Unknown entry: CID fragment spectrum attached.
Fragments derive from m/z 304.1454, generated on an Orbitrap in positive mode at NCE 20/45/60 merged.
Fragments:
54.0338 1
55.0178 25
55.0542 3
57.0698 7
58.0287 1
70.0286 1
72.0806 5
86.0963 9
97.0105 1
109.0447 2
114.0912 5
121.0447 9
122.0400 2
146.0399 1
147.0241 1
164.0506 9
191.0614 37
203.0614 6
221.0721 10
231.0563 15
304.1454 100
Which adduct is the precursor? [M+H]+. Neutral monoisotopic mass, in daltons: 303.1383. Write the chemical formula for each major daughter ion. 231.0563 C12H8FN2O2+, 191.0614 C10H8FN2O+, 55.0178 C3H3O+. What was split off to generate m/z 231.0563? C4H11N. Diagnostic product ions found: 109.0447 = fluorobenzyl; 57.0698 = butyl cation. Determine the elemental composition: C16H18FN3O2. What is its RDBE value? 9. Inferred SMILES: Fc1ccc(-c2cc(=O)n(CC(=O)NCC(C)C)cn2)cc1.
